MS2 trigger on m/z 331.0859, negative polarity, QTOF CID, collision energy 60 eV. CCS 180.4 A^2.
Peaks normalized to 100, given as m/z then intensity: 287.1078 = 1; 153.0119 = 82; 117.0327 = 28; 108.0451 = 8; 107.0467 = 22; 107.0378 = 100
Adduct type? [M-H]-
Neutral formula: C17H17ClN2O3
SMILES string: COc1cc(CCNC(=O)C2COc3ccc(Cl)cc32)ccn1
Identified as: 5-chloro-N-[2-(2-methoxypyridin-4-yl)ethyl]-2,3-dihydro-1-benzofuran-3-carboxamide
